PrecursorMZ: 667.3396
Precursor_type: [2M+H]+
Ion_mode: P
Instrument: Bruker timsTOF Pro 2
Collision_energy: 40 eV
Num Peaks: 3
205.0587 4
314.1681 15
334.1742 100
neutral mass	333.1664
formula	C15H22F3N3O2
fragments	334.1742 C15H23F3N3O2+; 205.0587 C8H8F3N2O+
rdbe	5
smiles	CC(C)n1ncc(C(=O)N2CCC(C)(CO)CC2)c1C(F)(F)F
